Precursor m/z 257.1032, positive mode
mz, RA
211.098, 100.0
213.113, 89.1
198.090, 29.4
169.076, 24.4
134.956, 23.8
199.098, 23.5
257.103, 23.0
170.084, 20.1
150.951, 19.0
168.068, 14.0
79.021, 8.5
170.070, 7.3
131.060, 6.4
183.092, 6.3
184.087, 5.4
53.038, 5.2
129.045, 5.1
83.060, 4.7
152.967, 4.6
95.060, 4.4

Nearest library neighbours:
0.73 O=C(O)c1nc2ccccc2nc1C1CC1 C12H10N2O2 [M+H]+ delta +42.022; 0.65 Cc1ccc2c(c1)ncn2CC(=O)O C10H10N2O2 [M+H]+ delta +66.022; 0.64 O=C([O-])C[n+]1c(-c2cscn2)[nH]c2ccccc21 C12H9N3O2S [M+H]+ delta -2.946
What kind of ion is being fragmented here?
[M+H]+
Neutral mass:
256.0960
Chemical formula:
C13H12N4O2
NEUTRAL_LOSSES:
CO2 (carbon dioxide) to 213.113; CH2O2 (formic acid (or H2O + CO)) to 211.098
Structure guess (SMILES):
Cn1ccc(-c2nc3ccccc3n2CC(=O)O)n1
Instrument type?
Orbitrap ID-X
Collision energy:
NCE 45%
